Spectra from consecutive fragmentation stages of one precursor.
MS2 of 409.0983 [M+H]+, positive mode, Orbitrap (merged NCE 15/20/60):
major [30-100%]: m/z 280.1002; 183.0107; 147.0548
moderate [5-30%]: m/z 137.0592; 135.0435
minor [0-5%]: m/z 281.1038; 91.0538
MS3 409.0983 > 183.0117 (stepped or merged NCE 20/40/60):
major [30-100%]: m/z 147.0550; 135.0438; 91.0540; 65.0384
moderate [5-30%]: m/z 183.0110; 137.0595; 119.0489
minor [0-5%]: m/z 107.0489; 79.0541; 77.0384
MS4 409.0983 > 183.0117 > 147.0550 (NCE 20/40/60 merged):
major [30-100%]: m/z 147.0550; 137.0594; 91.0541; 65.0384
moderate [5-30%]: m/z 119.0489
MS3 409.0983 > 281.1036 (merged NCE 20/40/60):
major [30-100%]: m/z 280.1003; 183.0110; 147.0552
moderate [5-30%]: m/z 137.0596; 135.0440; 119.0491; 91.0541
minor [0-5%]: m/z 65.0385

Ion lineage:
C19H22ClN2O4S+ -(C11H15ClN2O)-> C8H7O3S+
Deduce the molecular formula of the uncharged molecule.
C19H21ClN2O4S
Deduced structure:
O=S(=O)(c1ccc2c(c1)CCO2)N1CCC(COc2ccncc2Cl)CC1
